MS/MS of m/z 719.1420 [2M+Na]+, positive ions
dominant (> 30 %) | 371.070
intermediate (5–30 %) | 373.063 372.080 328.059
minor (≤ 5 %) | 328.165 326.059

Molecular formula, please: C16H16N2O5S. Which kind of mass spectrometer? Bruker timsTOF Pro 2. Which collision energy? 20 eV. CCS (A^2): 253.0.
